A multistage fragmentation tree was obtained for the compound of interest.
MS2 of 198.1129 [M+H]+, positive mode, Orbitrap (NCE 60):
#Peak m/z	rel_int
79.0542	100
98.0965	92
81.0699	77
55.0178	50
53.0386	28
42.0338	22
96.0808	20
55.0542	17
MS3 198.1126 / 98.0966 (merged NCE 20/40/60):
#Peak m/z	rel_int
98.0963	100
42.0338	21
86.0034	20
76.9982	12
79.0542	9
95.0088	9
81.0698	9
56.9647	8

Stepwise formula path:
C10H16NO3+, minus C4H4O3 gives C6H12N+
{"formula": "C10H15NO3", "smiles": "CC(C)(C)c1cnc(CCC(=O)O)o1"}
